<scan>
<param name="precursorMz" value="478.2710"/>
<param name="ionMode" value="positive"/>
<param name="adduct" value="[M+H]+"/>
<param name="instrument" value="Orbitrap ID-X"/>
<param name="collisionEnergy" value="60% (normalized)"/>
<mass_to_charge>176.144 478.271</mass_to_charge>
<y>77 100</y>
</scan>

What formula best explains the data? C28H35N3O4. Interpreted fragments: 176.144 C12H18N+. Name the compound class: Organoheterocyclic compounds > Benzopyrans > 1-benzopyrans. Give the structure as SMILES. C1(=O)Nc2c(ccc3c2C(=O)CC(C)(C)O3)C12CC13CN4CCC(C)C4(CC1C2(C)C)C(=O)N3C.
